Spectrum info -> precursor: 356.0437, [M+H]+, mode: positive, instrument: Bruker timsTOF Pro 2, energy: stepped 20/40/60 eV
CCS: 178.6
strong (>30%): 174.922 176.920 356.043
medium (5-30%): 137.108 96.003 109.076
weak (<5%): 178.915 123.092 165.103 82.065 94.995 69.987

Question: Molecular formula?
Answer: C14H18BrN3OS
Question: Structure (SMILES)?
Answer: CCn1nc(C)c(CC(=O)NCc2cc(Br)cs2)c1C
